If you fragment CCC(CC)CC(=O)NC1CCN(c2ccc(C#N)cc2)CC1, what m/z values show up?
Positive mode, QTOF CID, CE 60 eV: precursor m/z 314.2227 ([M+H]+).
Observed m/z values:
131.0611; 100 [C8H7N2+],
129.0453; 64 [C8H5N2+],
102.0343; 43 [C7H4N+],
157.0771; 24 [C10H9N2+],
185.1071; 23 [C12H13N2+],
104.0498; 18 [C7H6N+],
143.0611; 18 [C9H7N2+],
169.0768; 15 [C11H9N2+],
202.1346; 12 [C12H16N3+],
130.0406; 8,
155.0607; 7 [C10H7N2+],
170.0841; 7 [C11H10N2+],
183.0935; 5 [C12H11N2+],
142.0536; 5 [C9H6N2+],
77.0380; 4 [C6H5+],
130.0652; 3 [C9H8N+],
85.1011; 2 [C6H13+],
116.0508; 2 [C8H6N+]
